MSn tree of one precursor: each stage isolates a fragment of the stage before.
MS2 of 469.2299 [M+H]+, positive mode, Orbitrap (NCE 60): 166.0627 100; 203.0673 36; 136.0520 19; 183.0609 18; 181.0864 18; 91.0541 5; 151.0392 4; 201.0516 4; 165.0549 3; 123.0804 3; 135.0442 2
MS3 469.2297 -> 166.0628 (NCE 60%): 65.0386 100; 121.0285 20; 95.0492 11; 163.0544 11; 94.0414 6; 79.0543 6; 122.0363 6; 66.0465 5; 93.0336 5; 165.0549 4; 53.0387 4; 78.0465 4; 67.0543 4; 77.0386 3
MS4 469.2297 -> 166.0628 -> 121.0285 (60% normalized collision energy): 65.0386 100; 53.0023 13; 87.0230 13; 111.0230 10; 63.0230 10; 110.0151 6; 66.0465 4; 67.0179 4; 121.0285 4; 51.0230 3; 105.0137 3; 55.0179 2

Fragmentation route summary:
C27H31F2N2O3+ -(C18H21F2N2)-> C9H10O3+ -(C2H5O)-> C7H5O2+
Composition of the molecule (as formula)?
C27H30F2N2O3
Best-matching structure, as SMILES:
COc1ccc(CN2CCN(C(c3ccc(F)cc3)c3ccc(F)cc3)CC2)c(OC)c1OC
Which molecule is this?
lomerizine
